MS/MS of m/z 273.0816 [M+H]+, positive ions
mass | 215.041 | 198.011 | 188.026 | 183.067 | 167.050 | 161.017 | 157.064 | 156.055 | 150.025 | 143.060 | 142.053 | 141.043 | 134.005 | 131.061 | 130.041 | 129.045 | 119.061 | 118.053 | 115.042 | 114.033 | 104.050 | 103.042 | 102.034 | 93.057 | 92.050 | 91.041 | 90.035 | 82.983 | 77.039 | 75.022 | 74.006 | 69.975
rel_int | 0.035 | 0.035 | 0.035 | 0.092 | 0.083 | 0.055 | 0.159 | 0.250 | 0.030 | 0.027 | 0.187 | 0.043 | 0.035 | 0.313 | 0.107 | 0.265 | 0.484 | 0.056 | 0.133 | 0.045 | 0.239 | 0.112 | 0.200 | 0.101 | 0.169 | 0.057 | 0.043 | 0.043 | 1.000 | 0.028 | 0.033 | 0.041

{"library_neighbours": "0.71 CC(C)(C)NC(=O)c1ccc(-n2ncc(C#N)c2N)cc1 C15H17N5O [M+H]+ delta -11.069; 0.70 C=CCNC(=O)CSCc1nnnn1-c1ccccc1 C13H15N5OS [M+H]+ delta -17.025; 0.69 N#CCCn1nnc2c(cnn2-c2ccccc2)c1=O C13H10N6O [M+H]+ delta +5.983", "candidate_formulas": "C9H20O5S2 (-3.3 ppm), C13H12N4OS (+4.2 ppm), C10H22ClO2PS (-8.6 ppm); 36 CHNOPSFCl formulas within 10 ppm", "formula": "C13H12N4OS", "smiles": "CSc1nn(-c2ccccc2)c(NC(C)=O)c1C#N", "instrument": "Bruker timsTOF Pro 2", "collision_energy": "60 eV"}
